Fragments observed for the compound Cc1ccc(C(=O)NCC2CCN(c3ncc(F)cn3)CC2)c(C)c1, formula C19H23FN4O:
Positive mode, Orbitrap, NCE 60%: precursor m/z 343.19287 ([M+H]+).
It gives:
79.05431 [0.05] C6H7+, 103.05447 [0.03] C8H7+, 105.07011 [0.42] C8H9+, 123.08079 [0.10], 133.06519 [1.00] C9H9O+
